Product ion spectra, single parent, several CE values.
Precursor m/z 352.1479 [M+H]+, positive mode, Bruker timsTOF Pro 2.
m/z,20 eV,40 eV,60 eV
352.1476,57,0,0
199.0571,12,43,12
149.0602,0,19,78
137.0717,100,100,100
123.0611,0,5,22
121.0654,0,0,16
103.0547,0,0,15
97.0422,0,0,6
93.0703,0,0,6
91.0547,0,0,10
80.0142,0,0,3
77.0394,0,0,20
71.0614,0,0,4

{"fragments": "199.0571 C10H9F2O2+; 149.0602 C9H9O2+; 121.0654 C8H9O+; 103.0547 C8H7+", "formula": "C17H19F2N3O3", "smiles": "Cc1cc(C(=O)NCc2cc3n(n2)CCCO3)cc(C)c1OC(F)F"}
